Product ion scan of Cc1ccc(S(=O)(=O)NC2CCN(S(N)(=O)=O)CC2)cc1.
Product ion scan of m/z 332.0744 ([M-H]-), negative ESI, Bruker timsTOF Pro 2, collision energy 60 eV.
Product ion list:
{170.0281: 100.0 <C7H8NO2S-> / 77.9666: 64.9 <NO2S-> / 106.0668: 49.6 / 132.0818: 40.0 / 253.1029: 30.4 <C12H17N2O2S-> / 155.0169: 22.3 <C7H7O2S-> / 196.0439: 15.8 <C9H10NO2S-> / 163.0550: 11.2 <C5H11N2O2S-> / 63.9637: 9.0 <O2S-> / 78.9739: 7.7 <HNO2S-> / 107.0503: 6.1 / 130.0654: 5.6 / 79.9818: 4.3 <H2NO2S-> / 145.0443: 2.6 <C5H9N2OS-> / 91.0561: 2.3 <C7H7-> / 138.0156: 2.0}
CCS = 173.8
